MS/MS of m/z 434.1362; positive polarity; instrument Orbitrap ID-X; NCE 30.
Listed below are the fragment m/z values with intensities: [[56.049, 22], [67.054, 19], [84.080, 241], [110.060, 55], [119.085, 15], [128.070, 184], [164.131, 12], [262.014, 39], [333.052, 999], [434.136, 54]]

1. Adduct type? [M+H]+
2. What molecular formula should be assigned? C18H22F3N3O4S
3. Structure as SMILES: CCn1c(=O)c2c(C)c(C(=O)N3CCC(O)CC3)sc2n(CCC(F)(F)F)c1=O
